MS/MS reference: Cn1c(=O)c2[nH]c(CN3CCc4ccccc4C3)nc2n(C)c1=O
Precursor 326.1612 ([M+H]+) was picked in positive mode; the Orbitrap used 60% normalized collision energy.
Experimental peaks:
abundant (over 30%): [134.0961 136.0503 146.0961 193.0720]
less abundant (5 to 30%): [81.0443 105.0695 108.0553 117.0695]
